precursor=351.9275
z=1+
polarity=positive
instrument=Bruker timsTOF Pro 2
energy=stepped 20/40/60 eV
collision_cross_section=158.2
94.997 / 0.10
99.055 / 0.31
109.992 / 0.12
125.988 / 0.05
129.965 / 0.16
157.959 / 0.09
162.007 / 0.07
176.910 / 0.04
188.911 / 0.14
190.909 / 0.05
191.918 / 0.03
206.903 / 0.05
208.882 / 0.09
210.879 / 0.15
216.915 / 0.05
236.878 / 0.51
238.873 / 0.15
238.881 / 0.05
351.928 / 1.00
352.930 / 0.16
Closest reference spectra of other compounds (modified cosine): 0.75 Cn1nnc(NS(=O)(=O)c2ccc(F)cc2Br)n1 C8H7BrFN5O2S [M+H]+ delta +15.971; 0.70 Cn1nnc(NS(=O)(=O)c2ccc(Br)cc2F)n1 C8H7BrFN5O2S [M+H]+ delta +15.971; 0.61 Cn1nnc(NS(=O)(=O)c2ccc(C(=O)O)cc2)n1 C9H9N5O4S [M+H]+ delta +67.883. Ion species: [M+H]+. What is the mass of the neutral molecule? 350.9192. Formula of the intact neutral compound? C8H7BrClN5O2S. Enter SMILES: O=S(=O)(Nc1nnn(C)n1)c1c(Cl)cccc1Br.
